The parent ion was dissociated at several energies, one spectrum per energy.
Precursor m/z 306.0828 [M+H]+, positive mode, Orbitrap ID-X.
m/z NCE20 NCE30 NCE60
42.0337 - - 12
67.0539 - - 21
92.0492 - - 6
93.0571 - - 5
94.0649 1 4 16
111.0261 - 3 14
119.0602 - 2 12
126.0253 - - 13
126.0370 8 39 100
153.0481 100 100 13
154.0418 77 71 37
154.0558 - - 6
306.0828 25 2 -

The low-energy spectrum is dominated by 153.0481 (C7H9N2S+), the high-energy spectrum by 126.0370 (C6H8NS+).
- MS2 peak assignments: 154.0418 C8H9ClN+, 153.0481 C7H9N2S+, 126.0370 C6H8NS+, 119.0602 C7H7N2+, 42.0337 C2H4N+
- Proposed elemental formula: C15H16ClN3S
- Molecular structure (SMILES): CC(=NNc1nc2c(s1)CCCC2)c1ccc(Cl)cc1
